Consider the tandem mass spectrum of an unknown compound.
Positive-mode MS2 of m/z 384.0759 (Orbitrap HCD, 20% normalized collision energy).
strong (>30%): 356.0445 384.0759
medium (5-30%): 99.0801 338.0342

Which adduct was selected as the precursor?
[M+H]+
From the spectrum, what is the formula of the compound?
C18H19Cl2NO4
SMILES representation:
CCOC(=O)c1cn(CC2CCOCC2)c2cc(Cl)cc(Cl)c2c1=O
